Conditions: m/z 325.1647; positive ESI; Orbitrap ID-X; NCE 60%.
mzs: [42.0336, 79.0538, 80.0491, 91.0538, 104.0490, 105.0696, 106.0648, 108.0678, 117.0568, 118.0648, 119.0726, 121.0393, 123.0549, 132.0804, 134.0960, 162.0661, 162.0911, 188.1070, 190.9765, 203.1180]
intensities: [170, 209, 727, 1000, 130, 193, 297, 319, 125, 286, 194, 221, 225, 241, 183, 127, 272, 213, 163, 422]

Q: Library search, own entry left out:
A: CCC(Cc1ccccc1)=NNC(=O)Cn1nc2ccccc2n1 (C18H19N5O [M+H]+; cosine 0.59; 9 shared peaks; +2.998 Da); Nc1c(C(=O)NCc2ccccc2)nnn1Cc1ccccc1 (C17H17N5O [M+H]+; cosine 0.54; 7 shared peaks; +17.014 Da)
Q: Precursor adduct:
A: [M+H]+
Q: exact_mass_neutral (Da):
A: 324.1586
Q: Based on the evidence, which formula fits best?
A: C18H20N4O2
Q: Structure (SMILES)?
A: c1ccncc1C(=O)NN=C(C)c1ccc(N2CCOCC2)cc1
